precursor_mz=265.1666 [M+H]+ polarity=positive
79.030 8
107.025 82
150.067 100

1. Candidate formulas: C10H21FN4O3 (-1.7 ppm), C13H20N4O2 (+2.6 ppm), C11H25N2O3P (-3.6 ppm), C12H25ClN2O2 (-4.3 ppm); 7 CHNOPSFCl formulas within 10 ppm
2. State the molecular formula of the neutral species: C13H20N4O2
3. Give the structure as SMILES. N1(CCNC(=O)c2cncnc2)CCOCC1(C)C
4. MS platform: Bruker timsTOF Pro 2
5. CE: 40 eV
6. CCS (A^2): 161.8
